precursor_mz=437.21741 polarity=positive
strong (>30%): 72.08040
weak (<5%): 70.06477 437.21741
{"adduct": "[M+H]+", "candidate_formulas": "C18H29N8O3P (+0.3 ppm), C24H36O3S2 (-1.0 ppm), C24H28N4O4 (-2.1 ppm), C11H27F3N10O5 (-3.8 ppm), C21H38Cl2N2OS (+4.5 ppm); 74 CHNOPSFCl formulas within 5 ppm", "formula": "C24H28N4O4", "fragments": "72.08040 C4H10N+", "smiles": "COc1ccc2c(c1)CC(C(=O)Nc1ccc(-c3cn[nH]c3)cc1OCCN(C)C)CO2", "name": "chroman 1", "instrument": "Orbitrap ID-X", "collision_energy": "NCE 30%"}
